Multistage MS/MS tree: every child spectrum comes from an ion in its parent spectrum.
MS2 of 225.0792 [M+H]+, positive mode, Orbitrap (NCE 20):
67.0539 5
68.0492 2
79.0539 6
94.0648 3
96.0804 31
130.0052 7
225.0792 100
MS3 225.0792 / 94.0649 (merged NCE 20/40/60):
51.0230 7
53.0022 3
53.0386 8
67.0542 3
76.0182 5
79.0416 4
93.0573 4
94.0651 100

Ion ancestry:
C11H14ClN2O+, minus C5H6ClNO gives C6H8N+
Based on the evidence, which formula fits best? C11H13ClN2O. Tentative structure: Clc1ccc(OCC2CC3CC3N2)cn1. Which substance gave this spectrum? Ropanicant.
